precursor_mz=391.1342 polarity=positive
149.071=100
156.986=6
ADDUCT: [M+H]+
FORMULA: C19H20ClFN4O2
FRAGMENTS: 156.986 C7H3ClFO+; 149.071 C8H9N2O+
SMILES: c12c(n[nH]c1C(=O)N1CCN(C(=O)c3ccc(Cl)cc3F)CC1)CCCC2
INSTRUMENT: Bruker timsTOF Pro 2
COLLISION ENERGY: 40 eV
CCS: 191.6
